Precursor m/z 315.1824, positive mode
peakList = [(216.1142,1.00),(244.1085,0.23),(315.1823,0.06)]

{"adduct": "[M+H]+", "neutral_mass": "314.1743", "formula": "C17H22N4O2", "fragments": "244.1085 C13H14N3O2+; 216.1142 C12H14N3O+", "smiles": "COc1ccc(-c2cc(N(C)CC(=O)N(C)C3CC3)n[nH]2)cc1", "instrument": "Bruker timsTOF Pro 2", "collision_energy": "20 eV", "ccs": "179.3"}
